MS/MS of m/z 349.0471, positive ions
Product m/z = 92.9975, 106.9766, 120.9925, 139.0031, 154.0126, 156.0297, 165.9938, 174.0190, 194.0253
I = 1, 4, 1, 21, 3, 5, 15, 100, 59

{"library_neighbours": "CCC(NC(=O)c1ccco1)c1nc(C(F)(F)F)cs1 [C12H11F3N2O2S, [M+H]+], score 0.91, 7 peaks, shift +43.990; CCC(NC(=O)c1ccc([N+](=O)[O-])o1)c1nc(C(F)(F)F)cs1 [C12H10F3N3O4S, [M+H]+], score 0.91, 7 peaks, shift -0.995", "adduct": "[M+H]+", "formula": "C13H11F3N2O4S", "smiles": "CCC(NC(=O)c1cc(C(=O)O)co1)c1nc(C(F)(F)F)cs1", "instrument": "Bruker timsTOF Pro 2", "collision_energy": "40 eV", "ccs": "174.4"}
